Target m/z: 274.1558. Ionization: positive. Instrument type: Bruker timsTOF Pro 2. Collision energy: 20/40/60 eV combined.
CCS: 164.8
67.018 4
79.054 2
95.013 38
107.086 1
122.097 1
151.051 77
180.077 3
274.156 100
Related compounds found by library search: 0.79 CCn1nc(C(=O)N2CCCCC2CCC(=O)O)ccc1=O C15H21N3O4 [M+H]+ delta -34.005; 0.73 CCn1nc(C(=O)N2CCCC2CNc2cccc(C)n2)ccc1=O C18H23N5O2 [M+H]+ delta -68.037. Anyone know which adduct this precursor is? [M+H]+. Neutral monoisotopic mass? 273.1477. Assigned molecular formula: C15H19N3O2. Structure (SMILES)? CCn1nc(C(=O)N2CC3CC=CCC3C2)ccc1=O.
